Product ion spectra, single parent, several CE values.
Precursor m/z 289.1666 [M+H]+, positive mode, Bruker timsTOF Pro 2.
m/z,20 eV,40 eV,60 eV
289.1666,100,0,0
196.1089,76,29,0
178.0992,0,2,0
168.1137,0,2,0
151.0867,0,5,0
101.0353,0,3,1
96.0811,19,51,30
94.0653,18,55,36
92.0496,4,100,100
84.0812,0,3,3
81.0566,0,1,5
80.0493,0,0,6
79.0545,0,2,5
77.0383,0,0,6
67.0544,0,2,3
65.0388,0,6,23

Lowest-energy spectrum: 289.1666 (C15H21N4O2+) on top. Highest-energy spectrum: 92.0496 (C6H6N+) on top.
Question: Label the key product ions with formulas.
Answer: 196.1089 C9H14N3O2+; 96.0811 C6H10N+; 94.0653 C6H8N+; 92.0496 C6H6N+; 65.0388 C5H5+
Question: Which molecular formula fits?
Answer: C15H20N4O2
Question: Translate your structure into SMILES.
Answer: O=C1CNC(=O)N1CC1CCCN(Cc2cccnc2)C1
Question: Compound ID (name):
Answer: 3-({1-[(pyridin-3-yl)methyl]piperidin-3-yl}methyl)imidazolidine-2,4-dione
